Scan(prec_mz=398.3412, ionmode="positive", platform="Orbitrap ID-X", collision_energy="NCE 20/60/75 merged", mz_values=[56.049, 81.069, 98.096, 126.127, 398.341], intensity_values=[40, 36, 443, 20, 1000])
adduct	[M+H]+
formula	C27H43NO
smiles	CC1CCC2C(C)C3C(CC4C5CC=C6CC(O)CCC6(C)C5CCC43C)N2C1
name	Solanidine
reported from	Solanum tuberosum, Veratrum taliense and 17 more
